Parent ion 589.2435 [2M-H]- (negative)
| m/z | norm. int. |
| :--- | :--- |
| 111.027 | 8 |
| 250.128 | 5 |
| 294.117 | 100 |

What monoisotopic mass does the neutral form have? 295.1242. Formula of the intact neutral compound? C15H21NO3S. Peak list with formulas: 294.117 C15H20NO3S-, 250.128 C14H20NOS-, 111.027 C6H7S-. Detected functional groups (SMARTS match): carboxylic acid, amide, piperidine, thiophene. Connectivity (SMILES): O=C(O)CCC1CCCN(C(=O)c2csc(C)c2C)C1. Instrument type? Bruker timsTOF Pro 2. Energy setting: stepped 20/40/60 eV. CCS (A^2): 252.7.
